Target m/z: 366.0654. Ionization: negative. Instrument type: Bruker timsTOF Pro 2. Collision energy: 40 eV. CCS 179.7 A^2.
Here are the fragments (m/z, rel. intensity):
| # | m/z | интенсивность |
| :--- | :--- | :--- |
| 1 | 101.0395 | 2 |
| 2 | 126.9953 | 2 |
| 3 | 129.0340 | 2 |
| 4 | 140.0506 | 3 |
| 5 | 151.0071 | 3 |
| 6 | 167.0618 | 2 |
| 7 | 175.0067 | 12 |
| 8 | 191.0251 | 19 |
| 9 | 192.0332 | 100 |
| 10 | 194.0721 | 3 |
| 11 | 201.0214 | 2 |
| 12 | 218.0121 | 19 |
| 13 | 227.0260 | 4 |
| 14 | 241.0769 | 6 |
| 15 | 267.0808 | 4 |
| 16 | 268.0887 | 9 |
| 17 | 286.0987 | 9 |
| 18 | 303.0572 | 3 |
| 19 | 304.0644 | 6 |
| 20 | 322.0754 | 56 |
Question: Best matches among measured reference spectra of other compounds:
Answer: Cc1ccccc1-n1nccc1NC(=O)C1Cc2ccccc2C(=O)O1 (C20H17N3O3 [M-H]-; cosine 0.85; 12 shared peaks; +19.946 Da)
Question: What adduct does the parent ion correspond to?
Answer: [M-H]-
Question: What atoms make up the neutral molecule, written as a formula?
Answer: C19H14ClN3O3
Question: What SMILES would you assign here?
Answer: O=C1OC(C(=O)Nc2ccnn2-c2ccc(Cl)cc2)Cc2ccccc21
Question: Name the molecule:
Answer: N-[1-(4-chlorophenyl)-1H-pyrazol-5-yl]-1-oxo-3,4-dihydro-1H-2-benzopyran-3-carboxamide
